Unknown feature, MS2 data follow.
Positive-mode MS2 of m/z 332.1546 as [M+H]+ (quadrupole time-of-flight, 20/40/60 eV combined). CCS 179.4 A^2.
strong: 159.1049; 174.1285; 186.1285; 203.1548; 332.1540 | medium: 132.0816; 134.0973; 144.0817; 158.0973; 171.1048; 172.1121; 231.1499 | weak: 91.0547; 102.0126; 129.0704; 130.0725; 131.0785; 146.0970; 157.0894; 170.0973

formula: C16H21N5OS
groups: amide; tertiary amine; aniline nitrogen; benzene ring; pyrrolidine
smiles: CN(C)c1cccc(C2CCCN2CC(=O)Nc2nncs2)c1
